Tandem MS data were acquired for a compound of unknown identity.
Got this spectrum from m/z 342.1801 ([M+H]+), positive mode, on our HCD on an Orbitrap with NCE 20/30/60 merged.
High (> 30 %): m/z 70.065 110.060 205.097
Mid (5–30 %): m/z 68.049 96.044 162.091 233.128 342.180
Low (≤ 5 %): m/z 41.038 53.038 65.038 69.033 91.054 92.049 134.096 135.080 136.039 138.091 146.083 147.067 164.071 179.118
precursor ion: C19H24N3O3+
diagnostic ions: 70.065 = pyrrolinium (proline/pyrrolidine immonium)
formula: C19H23N3O3
smiles: CCOc1ccccc1NC(=O)N1CCC(Oc2ccc(C)cn2)C1
